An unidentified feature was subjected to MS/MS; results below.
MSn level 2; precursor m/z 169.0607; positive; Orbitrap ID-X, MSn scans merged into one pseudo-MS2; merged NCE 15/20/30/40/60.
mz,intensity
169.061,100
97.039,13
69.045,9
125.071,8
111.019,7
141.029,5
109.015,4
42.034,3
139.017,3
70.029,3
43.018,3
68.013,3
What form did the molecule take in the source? [M+H]+. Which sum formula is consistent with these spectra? C7H8N2O3. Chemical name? 6,7-DIHYDRO-5H-PYRAZOLO[5,1-B][1,3]OXAZINE-3-CARBOXYLIC ACID. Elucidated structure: O=C(O)c1cnn2c1OCCC2.
